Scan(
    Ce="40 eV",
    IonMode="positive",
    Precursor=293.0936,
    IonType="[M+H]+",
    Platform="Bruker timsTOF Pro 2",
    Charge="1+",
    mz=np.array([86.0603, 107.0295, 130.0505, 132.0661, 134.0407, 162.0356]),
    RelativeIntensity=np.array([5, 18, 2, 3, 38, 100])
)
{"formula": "C14H13FN2O4", "smiles": "O=C(O)C1CN(C(=O)c2cc3c(F)cccc3[nH]2)CCO1"}
